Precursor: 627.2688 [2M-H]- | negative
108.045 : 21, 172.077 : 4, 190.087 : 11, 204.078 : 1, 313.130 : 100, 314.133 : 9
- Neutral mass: 314.1379
- Predicted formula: C16H18N4O3
- Which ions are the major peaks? 313.130 C16H17N4O3-; 190.087 C11H12NO2-; 172.077 C11H10NO-; 108.045 C6H6NO-
- What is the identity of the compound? N-(2-hydroxyphenyl)-1-(1-methyl-1H-pyrazol-4-yl)-6-oxopiperidine-3-carboxamide
- Output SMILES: Cn1cc(N2CC(C(=O)Nc3ccccc3O)CCC2=O)cn1
- Instrument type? Bruker timsTOF Pro 2
- Which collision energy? stepped 20/40/60 eV
- CCS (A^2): 233.1
